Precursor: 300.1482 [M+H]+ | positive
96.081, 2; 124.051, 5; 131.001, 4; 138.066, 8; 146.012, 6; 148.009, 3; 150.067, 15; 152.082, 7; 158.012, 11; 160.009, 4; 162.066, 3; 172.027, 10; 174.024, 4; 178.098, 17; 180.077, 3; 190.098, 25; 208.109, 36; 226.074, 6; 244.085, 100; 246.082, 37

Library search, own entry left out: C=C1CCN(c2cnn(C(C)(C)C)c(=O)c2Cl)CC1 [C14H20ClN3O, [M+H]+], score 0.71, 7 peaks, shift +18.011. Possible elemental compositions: C12H21N5O2S (-2.2 ppm), C14H22ClN3O2 (+2.9 ppm), C12H26FNO2S2 (+6.8 ppm), C17H18FN3O (-8.2 ppm), C15H17N5O2 (+9.0 ppm); 26 CHNOPSFCl formulas within 10 ppm. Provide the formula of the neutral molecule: C14H22ClN3O2. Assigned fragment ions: 244.085 C10H15ClN3O2+; 226.074 C10H13ClN3O+; 208.109 C10H14N3O2+; 190.098 C10H12N3O+; 178.098 C9H12N3O+; 172.027 C6H7ClN3O+; 158.012 C5H5ClN3O+; 150.067 C7H8N3O+. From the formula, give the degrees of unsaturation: 5. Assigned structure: CC(C)(C)n1ncc(N2CCCC(CO)C2)c(Cl)c1=O. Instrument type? Bruker timsTOF Pro 2. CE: 40 eV. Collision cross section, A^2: 168.7.
